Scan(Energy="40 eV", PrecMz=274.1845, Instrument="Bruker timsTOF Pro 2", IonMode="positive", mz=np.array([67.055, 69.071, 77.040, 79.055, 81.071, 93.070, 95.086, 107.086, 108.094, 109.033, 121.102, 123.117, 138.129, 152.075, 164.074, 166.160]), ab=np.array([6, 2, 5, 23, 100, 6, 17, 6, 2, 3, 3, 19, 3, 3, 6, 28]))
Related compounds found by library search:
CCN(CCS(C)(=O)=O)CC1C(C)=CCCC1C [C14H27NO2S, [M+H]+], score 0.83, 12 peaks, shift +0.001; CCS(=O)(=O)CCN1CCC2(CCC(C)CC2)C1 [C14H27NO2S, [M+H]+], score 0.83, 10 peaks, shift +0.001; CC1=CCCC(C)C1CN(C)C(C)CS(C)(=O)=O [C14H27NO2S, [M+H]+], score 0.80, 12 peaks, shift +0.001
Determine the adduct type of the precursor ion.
[M+H]+
Molecular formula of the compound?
C14H27NO2S
Give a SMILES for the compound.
CCS(=O)(=O)CCN(C)CC1C(C)=CCCC1C
